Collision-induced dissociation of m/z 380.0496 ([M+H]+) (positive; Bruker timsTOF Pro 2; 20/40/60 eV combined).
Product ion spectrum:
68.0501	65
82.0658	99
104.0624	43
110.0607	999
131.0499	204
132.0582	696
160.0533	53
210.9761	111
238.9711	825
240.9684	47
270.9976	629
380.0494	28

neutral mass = 379.0419
precursor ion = C17H19BrNO4+
fragments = 270.9976 C11H12BrO3+, 238.9711 C10H8BrO2+, 210.9761 C9H8BrO+, 110.0607 C6H8NO+, 82.0658 C5H8N+
formula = C17H18BrNO4
smiles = C=CCc1c(C(=O)OC)ccc(Br)c1OCc1c(C)noc1C
